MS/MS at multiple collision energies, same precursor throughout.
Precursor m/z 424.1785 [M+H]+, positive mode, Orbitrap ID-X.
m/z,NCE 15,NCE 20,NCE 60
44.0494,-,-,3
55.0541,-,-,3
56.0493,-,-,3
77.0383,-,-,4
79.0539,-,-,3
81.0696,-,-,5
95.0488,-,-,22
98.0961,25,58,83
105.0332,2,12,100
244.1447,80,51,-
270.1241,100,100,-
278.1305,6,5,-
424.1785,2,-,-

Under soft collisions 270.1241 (C15H16N3O2+) leads; under hard collisions 105.0332 (C7H5O+) leads.
MS2 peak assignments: 270.1241 C15H16N3O2+, 244.1447 C14H18N3O+, 105.0332 C7H5O+, 98.0961 C6H12N+, 95.0488 C6H7O+
Formula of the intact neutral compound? C22H22FN5O3
Compound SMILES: NC(=O)c1cc(NC(=O)N2CCCCCC2c2noc(-c3ccccc3)n2)ccc1F
